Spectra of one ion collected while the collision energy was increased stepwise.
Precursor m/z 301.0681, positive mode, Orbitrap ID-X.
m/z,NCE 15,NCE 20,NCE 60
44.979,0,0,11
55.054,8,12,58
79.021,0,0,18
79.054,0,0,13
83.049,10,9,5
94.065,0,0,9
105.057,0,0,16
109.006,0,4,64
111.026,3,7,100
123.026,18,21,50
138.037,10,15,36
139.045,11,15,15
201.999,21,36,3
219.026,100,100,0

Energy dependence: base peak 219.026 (C7H11N2O2S2+) at low CE -> 111.026 (C6H7S+) at high CE.
- Which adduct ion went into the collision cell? [M+H]+
- Annotate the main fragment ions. 219.026 C7H11N2O2S2+, 201.999 C7H8NO2S2+, 139.045 C7H9NS+, 138.037 C7H8NS+, 123.026 C7H7S+, 111.026 C6H7S+, 109.006 CH5N2O2S+, 83.049 C5H7O+
- Give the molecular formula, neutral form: C12H16N2O3S2
- SMILES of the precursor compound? O=C(CC1CC1)NS(=O)(=O)N1CCc2sccc2C1
